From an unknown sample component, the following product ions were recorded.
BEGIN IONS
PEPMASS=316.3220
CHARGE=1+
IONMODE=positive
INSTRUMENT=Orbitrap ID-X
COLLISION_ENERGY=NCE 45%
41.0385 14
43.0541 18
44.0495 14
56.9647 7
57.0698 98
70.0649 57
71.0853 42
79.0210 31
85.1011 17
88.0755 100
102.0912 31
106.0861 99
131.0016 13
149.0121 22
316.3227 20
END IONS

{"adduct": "[M+NH4]+", "formula": "C19H38O2", "smiles": "OC(=O)CCCCCCCCCCCCCCCCCC", "name": "Nonadecanoic acid"}
